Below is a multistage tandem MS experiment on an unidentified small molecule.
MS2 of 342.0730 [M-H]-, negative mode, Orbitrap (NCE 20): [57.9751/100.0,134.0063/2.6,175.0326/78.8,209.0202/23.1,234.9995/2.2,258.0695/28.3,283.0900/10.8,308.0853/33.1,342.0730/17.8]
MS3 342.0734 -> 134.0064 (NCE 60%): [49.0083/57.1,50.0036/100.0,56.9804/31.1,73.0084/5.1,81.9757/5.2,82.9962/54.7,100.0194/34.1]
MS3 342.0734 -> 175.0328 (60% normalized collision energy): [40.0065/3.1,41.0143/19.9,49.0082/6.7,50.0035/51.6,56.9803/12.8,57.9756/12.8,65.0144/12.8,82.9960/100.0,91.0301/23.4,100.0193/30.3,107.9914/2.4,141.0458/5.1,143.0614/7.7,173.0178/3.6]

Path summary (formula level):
C17H16N3OS2- -(C8H9NOS)-> C9H7N2S-
formula	C17H17N3OS2
smiles	CC1=C(C(=O)Nc2ccccc2C)C(c2cccs2)NC(=S)N1
